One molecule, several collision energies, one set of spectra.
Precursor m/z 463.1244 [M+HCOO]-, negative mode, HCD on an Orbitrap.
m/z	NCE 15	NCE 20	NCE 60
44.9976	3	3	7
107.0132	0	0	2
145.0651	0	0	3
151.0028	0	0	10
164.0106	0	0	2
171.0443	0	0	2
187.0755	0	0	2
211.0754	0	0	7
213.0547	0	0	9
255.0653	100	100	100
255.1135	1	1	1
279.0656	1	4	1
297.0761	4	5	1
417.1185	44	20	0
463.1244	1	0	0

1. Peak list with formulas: 417.1185 C21H21O9-; 255.0653 C15H11O4-
2. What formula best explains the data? C21H22O9
3. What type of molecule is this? Flavonoids
4. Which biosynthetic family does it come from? Shikimates and Phenylpropanoids; Flavonoids; Flavanones
5. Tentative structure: O=C1CC(c2ccccc2)Oc2cc(OC3OC(CO)C(O)C(O)C3O)cc(O)c21
6. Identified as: Pinocembrin-7-O-D-glucoside
7. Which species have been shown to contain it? Viscum articulatum, Viscum coloratum
